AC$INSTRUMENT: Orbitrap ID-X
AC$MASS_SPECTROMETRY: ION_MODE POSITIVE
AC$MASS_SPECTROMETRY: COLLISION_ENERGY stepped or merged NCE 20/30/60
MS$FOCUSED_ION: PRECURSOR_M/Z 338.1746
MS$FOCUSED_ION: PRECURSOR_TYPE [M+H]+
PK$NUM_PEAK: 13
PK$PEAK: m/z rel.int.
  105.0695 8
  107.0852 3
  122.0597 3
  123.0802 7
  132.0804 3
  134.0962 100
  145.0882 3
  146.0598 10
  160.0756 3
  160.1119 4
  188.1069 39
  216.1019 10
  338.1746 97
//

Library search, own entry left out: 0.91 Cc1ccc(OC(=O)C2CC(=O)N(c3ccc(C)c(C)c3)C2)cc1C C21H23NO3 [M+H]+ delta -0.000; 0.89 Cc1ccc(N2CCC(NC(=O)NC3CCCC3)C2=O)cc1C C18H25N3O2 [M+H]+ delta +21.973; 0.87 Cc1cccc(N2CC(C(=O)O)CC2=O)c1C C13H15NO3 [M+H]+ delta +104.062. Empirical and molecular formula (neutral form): C21H23NO3. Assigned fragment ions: 216.1019 C13H14NO2+; 188.1069 C12H14NO+; 160.1119 C11H14N+; 146.0598 C9H8NO+; 145.0882 C10H11N+; 134.0962 C9H12N+; 123.0802 C8H11O+; 105.0695 C8H9+. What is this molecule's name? 2,5-dimethylphenyl 1-(2,4-dimethylphenyl)-5-oxo-3-pyrrolidinecarboxylate. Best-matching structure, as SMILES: Cc1ccc(N2CC(C(=O)Oc3cc(C)ccc3C)CC2=O)c(C)c1.
